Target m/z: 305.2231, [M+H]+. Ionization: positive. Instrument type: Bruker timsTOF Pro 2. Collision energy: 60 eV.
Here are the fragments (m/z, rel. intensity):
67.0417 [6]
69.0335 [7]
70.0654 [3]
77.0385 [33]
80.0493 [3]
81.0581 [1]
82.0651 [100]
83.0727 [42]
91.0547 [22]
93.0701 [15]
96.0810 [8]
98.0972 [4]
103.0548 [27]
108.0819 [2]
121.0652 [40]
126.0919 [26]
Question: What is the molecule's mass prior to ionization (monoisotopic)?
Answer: 304.2151
Question: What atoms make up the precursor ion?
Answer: C18H29N2O2+
Question: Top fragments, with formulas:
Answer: 126.0919 C7H12NO+; 121.0652 C8H9O+; 103.0548 C8H7+; 93.0701 C7H9+; 91.0547 C7H7+; 83.0727 C5H9N+; 82.0651 C5H8N+; 77.0385 C6H5+
Question: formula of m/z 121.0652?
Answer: C8H9O+
Question: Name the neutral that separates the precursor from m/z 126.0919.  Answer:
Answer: C11H17NO
Question: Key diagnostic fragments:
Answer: 91.0547 = benzyl/tropylium, 77.0385 = phenyl
Question: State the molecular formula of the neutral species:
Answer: C18H28N2O2
Question: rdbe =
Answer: 6
Question: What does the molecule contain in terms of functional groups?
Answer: amide; tertiary amine; benzene ring; pyrrolidine
Question: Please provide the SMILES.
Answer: CC(C)Oc1ccc(CCNC(=O)CC2CCN(C)C2)cc1
